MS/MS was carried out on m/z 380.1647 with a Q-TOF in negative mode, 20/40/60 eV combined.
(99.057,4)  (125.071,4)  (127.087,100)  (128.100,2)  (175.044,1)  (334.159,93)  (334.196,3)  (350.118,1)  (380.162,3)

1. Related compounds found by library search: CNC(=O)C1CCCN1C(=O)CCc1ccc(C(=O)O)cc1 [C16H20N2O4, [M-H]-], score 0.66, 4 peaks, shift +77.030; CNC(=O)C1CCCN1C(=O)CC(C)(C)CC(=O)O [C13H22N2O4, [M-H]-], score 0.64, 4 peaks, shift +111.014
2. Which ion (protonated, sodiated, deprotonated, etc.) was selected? [M+HCOO]-
3. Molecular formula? C17H25N3O2S
4. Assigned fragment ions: 334.159 C17H24N3O2S-; 127.087 C6H11N2O-; 125.071 C6H9N2O-; 99.057 C4H7N2O-
5. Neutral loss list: CH2O2 (formic acid from the adduct) to 334.159
6. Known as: N1-({4H,5H,6H,7H,8H-cyclohepta[b]thiophen-2-yl}methyl)-N2-methylpyrrolidine-1,2-dicarboxamide
7. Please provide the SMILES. CNC(=O)C1CCCN1C(=O)NCc1cc2c(s1)CCCCC2
